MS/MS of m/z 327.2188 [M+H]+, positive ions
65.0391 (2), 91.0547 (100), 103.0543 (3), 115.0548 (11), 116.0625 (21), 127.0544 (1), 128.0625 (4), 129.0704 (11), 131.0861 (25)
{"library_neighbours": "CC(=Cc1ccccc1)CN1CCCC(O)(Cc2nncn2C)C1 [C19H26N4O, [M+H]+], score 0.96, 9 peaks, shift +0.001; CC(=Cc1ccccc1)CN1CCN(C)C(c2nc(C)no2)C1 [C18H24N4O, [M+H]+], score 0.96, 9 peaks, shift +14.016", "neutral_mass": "326.2107", "formula": "C19H26N4O", "fragments": "131.0861 C10H11+, 129.0704 C10H9+, 116.0625 C9H8+, 115.0548 C9H7+, 91.0547 C7H7+", "smiles": "CC(=Cc1ccccc1)CN1CCN(C(C)c2nc(C)no2)CC1", "instrument": "Bruker timsTOF Pro 2", "collision_energy": "60 eV", "ccs": "187.6"}
